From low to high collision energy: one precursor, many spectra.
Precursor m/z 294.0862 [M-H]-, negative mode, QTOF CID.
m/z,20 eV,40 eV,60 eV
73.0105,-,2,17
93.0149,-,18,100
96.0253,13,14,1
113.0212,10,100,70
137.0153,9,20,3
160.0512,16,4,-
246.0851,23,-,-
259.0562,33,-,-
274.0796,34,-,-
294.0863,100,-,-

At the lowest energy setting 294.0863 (C14H11F3N3O-) is the base peak; at the highest, 93.0149 (C6H2F-) is.
Top-ranked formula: C14H12F3N3O. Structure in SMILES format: CN(Cc1ccc(F)c(F)c1)C(=O)Nc1ccncc1F. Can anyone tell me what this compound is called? 3-[(3,4-difluorophenyl)methyl]-1-(3-fluoropyridin-4-yl)-3-methylurea.
